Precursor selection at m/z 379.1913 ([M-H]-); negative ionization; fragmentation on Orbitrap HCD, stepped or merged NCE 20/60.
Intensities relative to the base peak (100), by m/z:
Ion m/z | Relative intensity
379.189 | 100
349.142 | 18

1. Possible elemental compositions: C24H28O4 (-0.5 ppm), C12H28F4N6OS (+1.1 ppm), C19H29ClN4O2 (+1.8 ppm), C17H28N6O2S (-2.3 ppm); 30 CHNOPSFCl formulas within 5 ppm
2. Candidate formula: C24H28O4
3. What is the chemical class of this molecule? Phenylpropanoids and polyketides > Coumarins and derivatives > Pyranocoumarins
4. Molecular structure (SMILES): C=CC(C)(C)c1cc2c(O)c3c(c(C(C)(C)C=C)c2oc1=O)OC(C)(C)C=C3
5. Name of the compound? Clausarin
6. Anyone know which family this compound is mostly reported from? Rutaceae
